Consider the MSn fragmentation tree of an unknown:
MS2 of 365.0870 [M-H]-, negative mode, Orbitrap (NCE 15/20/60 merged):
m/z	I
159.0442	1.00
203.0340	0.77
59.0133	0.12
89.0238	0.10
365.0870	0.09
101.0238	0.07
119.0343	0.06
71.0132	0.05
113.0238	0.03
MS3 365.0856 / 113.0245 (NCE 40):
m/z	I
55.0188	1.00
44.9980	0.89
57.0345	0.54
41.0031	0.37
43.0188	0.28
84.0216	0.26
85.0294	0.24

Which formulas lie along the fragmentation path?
C17H17O9-, minus C12H12O6 gives C5H5O3-
Molecular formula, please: C17H18O9. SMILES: O=C(O)C=Cc1ccc2occc2c1OC1OC(CO)C(O)C(O)C1O. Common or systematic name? Isopsoralenoside.
